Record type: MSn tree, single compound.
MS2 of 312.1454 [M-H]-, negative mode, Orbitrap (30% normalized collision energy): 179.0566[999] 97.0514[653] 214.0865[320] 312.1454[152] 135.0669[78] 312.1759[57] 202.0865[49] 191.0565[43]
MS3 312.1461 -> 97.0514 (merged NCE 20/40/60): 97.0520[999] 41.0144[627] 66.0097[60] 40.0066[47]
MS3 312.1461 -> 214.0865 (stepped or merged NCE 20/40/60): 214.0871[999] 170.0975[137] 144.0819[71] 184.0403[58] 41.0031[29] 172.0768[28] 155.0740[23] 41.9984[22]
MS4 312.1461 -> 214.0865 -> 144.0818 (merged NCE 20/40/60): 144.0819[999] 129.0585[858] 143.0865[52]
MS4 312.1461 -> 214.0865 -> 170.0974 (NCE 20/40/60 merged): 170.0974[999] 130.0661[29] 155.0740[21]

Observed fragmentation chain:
C16H18N5O2- -(C13H13NO2)-> C3H5N4-
C16H18N5O2- -(C3H6N4)-> C13H12NO2- -(C3H2O2)-> C10H10N-
C16H18N5O2- -(C3H6N4)-> C13H12NO2- -(CO2)-> C12H12N-
1. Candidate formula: C16H19N5O2
2. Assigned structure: CCc1ccccc1N1CC(C(=O)Nc2n[nH]c(C)n2)CC1=O
